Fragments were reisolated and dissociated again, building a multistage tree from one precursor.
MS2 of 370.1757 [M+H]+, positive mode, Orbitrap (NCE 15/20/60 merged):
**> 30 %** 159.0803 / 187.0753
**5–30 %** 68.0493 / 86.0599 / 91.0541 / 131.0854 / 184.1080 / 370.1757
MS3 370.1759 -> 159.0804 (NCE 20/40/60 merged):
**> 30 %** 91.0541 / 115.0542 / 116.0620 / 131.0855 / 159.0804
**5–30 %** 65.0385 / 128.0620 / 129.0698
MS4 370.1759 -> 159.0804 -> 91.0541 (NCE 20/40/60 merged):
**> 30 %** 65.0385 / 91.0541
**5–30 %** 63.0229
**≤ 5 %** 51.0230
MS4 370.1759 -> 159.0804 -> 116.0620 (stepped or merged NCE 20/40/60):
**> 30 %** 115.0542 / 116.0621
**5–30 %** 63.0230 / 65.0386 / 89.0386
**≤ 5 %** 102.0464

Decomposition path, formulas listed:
C20H24N3O4+ -(C9H13N3O3)-> C11H11O+ -(C2H3O)-> C9H8+
formula	C20H23N3O4
smiles	CCc1nnc(C2CC(O)CN2C(=O)Cc2coc3cc(C)c(C)cc23)o1
